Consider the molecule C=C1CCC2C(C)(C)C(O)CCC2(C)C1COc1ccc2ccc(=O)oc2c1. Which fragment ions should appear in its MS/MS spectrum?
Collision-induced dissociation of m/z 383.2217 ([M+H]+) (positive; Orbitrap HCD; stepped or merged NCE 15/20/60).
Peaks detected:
- 55.0541 / 83
- 67.0540 / 124
- 79.0540 / 100
- 81.0697 / 133
- 91.0541 / 212
- 93.0698 / 118
- 95.0855 / 190
- 105.0698 / 216
- 107.0491 / 126
- 107.0855 / 175
- 109.1011 / 235
- 119.0491 / 128
- 119.0856 / 215
- 133.1013 / 143
- 147.1170 / 149
- 161.1326 / 94
- 163.0392 / 790
- 203.1797 / 1000
- 269.1174 / 87
- 365.2112 / 370
